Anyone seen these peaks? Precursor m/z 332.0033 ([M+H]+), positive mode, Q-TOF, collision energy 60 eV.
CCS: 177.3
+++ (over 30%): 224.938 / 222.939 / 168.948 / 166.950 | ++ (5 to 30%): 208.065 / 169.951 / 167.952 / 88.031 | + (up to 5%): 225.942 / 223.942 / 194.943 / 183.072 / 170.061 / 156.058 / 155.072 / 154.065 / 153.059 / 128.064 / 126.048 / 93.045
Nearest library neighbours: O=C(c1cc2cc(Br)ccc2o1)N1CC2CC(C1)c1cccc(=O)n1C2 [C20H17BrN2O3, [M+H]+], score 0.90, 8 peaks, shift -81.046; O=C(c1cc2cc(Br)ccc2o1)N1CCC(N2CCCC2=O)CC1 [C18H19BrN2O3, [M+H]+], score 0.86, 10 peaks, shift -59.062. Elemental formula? C14H10BrN3O2. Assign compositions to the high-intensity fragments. 222.939 C9H4BrO2+; 166.950 C7H4Br+; 88.031 C7H4+. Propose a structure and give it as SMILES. O=C(NCc1cncnc1)c1cc2cc(Br)ccc2o1.
